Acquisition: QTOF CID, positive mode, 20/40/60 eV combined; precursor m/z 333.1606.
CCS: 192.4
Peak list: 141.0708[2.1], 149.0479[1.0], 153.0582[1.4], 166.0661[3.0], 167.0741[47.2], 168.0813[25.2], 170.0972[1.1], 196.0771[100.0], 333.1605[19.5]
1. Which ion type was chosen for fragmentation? [M+H]+
2. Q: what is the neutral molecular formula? C21H20N2O2
3. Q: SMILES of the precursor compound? COc1ccc(C)cc1NC(=O)c1cccc(-c2ccccn2)c1C
